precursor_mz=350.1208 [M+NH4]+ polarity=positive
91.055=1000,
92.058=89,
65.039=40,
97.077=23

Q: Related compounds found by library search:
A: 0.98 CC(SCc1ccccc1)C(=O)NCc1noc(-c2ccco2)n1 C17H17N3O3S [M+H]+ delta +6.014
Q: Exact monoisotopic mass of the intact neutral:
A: 332.0864
Q: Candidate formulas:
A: C13H20N2O4S2 (+1.6 ppm), C12H19ClF2O6 (+9.5 ppm), C24H12O2 (+9.8 ppm); 87 CHNOPSFCl formulas within 10 ppm
Q: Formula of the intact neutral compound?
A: C13H20N2O4S2
Q: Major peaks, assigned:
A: 91.055 C7H7+; 65.039 C5H5+
Q: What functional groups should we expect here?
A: sulfonamide, benzene ring, piperidine
Q: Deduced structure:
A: CS(=O)(=O)NC1CCCN(S(=O)(=O)Cc2ccccc2)C1
Q: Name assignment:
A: N-(1-phenylmethanesulfonylpiperidin-3-yl)methanesulfonamide
Q: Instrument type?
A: Bruker timsTOF Pro 2
Q: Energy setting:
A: 60 eV
Q: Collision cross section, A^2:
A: 176.3
